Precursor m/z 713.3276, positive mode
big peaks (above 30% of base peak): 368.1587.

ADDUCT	[2M+Na]+
FORMULA	C18H23N3O4
PRECURSOR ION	C36H46N6NaO8+
INSTRUMENT	Bruker timsTOF Pro 2
COLLISION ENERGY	40 eV
CCS	253.4
